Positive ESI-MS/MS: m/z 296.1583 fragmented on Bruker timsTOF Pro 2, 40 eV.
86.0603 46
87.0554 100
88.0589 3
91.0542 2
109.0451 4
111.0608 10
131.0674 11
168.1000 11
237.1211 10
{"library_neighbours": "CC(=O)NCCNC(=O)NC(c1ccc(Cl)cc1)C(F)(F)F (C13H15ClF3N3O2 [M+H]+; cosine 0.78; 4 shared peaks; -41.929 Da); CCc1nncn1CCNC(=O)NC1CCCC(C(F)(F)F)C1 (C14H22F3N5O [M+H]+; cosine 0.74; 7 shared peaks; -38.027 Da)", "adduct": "[M+H]+", "neutral_mass": "295.1508", "formula": "C12H20F3N3O2", "fragments": "237.1211 C10H16F3N2O+; 168.1000 C7H13F3N+; 131.0674 C7H9F2+; 87.0554 C3H7N2O+; 86.0603 C4H8NO+", "smiles": "CC(=O)NCCNC(=O)NC(C1CCCC1)C(F)(F)F"}
